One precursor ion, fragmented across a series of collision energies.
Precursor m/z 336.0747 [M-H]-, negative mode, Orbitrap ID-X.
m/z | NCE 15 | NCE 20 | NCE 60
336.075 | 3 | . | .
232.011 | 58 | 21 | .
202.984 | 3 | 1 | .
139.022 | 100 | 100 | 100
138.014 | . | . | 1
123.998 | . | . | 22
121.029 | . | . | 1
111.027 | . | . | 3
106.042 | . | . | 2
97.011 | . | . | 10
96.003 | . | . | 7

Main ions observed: 232.011 C8H10NO3S2-; 139.022 C7H7OS-; 123.998 C6H4OS-
What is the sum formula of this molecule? C16H19NO3S2
Assigned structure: CC(=O)c1ccc(CCNS(=O)(=O)CCc2ccccc2)s1
